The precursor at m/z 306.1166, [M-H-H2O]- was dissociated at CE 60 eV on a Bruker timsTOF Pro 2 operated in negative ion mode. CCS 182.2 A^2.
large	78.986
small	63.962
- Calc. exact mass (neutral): 325.1348
- What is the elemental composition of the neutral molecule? C16H23NO4S
- Fragment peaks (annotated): 78.986 CH3O2S-, 63.962 O2S-
- Which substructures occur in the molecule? amide; sulfone; alcohol; benzene ring
- Structure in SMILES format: CC(NC(=O)CS(=O)(=O)CCO)c1ccc2c(c1)CCCC2
